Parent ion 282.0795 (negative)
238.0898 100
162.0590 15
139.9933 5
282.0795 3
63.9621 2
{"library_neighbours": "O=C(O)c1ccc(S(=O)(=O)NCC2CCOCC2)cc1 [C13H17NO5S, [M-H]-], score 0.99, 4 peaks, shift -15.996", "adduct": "[M-H]-", "neutral_mass": "283.0878", "candidate_formulas": "C6H12ClF2N9 (-1.6 ppm), C17H9N5 (+3.5 ppm), C13H17NO4S (-3.7 ppm); 15 CHNOPSFCl formulas within 5 ppm", "formula": "C13H17NO4S", "class": "Benzenoids > Benzene and substituted derivatives > Benzenesulfonamides", "smiles": "c1cc(C(=O)O)ccc1S(=O)(=O)NC1CCCCC1", "instrument": "Orbitrap ID-X", "collision_energy": "NCE 30"}
